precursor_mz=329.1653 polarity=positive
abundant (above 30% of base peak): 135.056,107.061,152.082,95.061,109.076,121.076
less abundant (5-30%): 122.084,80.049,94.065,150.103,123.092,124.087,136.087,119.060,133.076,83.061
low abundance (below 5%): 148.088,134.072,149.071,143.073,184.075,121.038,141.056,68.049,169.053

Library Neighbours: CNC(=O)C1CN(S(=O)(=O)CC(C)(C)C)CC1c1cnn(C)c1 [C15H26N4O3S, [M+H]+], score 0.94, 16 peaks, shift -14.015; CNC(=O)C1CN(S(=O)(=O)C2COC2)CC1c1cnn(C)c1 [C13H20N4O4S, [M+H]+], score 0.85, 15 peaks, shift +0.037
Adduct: [M+H]+
Neutral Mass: 328.1569
Formula: C14H24N4O3S
Fragments: 152.082 C7H10N3O+; 135.056 C7H7N2O+; 107.061 C6H7N2+
Smiles: Cn1cc(C2CN(S(=O)(=O)CC(C)(C)C)CC2C(N)=O)cn1
Instrument: Bruker timsTOF Pro 2
Collision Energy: 60 eV
Ccs: 182.0
